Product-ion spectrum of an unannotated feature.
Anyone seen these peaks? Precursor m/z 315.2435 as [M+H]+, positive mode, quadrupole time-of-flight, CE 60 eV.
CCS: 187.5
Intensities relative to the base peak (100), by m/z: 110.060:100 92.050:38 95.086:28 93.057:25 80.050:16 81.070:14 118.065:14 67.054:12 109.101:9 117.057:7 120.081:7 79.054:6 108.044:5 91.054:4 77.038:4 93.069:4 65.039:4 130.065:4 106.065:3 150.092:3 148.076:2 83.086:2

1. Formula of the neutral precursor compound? C20H30N2O
2. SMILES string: c1cncc(C2OCCC2NC2CCC3(CCCCC3)CC2)c1
